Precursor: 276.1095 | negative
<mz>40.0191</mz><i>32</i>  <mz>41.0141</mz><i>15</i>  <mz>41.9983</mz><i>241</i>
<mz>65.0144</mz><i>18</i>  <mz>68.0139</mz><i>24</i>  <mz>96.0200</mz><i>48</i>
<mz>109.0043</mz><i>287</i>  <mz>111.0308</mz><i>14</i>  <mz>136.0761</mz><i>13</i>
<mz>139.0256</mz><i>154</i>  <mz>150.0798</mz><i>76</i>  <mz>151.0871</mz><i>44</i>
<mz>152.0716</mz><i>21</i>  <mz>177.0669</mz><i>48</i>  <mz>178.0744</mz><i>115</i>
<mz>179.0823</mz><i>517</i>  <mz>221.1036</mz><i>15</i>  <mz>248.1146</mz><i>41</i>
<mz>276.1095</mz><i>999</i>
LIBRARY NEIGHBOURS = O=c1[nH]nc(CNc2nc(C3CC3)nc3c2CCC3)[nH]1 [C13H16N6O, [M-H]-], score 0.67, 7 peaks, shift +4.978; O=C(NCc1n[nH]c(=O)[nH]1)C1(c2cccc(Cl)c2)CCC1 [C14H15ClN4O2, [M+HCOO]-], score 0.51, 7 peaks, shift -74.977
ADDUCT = [M-H]-
FORMULA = C12H15N5O3
FRAGMENTS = 179.0823 C9H11N2O2-, 150.0798 C8H10N2O-, 139.0256 C4H3N4O2-, 109.0043 C4HN2O2-, 41.9983 CNO-
DIAGNOSTIC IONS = 41.9983 = cyanate
SMILES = C1CCC(c2nc(C(=O)NCc3nc(=O)[nH][nH]3)co2)C1
NAME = 2-cyclopentyl-N-[(5-oxo-4,5-dihydro-1H-1,2,4-triazol-3-yl)methyl]-1,3-oxazole-4-carboxamide
INSTRUMENT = Orbitrap ID-X, MSn scans merged into one pseudo-MS2
COLLISION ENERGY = NCE 20/30/40/60 merged
